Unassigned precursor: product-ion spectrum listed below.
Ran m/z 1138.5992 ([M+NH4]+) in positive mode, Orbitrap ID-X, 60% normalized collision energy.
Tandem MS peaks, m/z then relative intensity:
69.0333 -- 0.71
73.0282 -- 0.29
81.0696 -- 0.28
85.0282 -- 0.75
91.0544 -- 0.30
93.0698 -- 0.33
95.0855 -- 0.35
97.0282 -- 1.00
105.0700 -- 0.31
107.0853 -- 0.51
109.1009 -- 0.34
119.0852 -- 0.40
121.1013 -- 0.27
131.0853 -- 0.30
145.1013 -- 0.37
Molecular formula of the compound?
C54H88O24
Chemical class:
Lipids and lipid-like molecules > Prenol lipids > Triterpenoids
Which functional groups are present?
ester, alcohol, glycoside
Propose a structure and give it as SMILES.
CC(=O)OC1CC(C)(C)CC2C13C(O)CC1(C)C4(C)CCC5C(C)(C)C(OC6OCC(OC7OC(CO)C(O)C(O)C7OC7OCC(O)C(O)C7O)C(O)C6OC6OC(CO)C(O)C(O)C6O)CCC5(C)C4CCC21OC3O
What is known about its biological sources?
Anagallis arvensis
